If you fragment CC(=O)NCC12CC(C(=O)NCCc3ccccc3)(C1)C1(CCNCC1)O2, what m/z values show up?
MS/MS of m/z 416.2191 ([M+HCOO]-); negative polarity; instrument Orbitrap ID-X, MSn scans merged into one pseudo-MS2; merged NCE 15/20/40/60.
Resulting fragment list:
strong (>30%): 44.998
medium (5-30%): 41.998 58.030 248.140 370.213 416.218
weak (<5%): 181.134 206.130
